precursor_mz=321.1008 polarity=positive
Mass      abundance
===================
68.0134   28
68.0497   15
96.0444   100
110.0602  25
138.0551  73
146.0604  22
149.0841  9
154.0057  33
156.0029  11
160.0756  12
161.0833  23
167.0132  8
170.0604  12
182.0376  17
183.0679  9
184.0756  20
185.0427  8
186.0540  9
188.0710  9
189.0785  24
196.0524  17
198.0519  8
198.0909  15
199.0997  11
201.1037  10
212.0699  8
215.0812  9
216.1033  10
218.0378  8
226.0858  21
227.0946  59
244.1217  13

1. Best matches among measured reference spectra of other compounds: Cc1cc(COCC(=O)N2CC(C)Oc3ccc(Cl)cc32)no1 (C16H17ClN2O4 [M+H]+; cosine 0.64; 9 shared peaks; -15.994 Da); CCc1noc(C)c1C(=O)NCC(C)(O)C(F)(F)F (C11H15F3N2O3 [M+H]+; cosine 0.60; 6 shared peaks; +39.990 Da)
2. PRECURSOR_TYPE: [M+H]+
3. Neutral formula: C16H17ClN2O3
4. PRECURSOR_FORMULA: C16H18ClN2O3+
5. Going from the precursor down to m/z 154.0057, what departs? C9H13NO2
6. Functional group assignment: amide; benzene ring; aryl chloride
7. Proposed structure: CCc1noc(C)c1C(=O)N1CC(C)Oc2c(Cl)cccc21
8. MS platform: Bruker timsTOF Pro 2
9. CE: 40 eV
10. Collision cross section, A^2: 171.2
